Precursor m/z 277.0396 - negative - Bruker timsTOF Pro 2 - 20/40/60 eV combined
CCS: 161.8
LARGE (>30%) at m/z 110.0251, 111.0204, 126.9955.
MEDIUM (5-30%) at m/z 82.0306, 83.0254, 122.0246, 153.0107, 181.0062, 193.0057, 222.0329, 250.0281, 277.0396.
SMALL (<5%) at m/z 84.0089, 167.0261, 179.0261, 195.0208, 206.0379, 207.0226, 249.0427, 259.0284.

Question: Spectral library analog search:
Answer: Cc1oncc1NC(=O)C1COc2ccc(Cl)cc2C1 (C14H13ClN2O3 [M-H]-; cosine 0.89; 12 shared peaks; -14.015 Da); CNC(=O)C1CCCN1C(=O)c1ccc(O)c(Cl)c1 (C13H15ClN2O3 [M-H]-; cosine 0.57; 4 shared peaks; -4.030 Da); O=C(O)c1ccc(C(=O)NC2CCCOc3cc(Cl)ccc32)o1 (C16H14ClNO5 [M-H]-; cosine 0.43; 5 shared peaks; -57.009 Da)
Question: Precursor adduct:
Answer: [M-H]-
Question: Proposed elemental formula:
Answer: C13H11ClN2O3
Question: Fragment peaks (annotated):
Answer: 126.9955 C6H4ClO-; 111.0204 C4H3N2O2-; 110.0251 C5H4NO2-
Question: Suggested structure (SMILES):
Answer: O=C(Nc1cnoc1)C1COc2ccc(Cl)cc2C1
